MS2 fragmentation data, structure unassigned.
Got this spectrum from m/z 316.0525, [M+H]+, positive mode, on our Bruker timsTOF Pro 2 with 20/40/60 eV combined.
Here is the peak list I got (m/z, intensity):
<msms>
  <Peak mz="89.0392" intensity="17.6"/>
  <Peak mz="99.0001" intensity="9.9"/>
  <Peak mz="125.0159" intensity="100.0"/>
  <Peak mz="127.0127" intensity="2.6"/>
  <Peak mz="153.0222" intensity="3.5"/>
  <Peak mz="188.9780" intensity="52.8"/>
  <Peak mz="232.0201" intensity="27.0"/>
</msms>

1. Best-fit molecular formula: C12H14ClN3O3S
2. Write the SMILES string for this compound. C(c1noc(C)n1)N(C)S(=O)(=O)c1ccc(Cl)cc1C
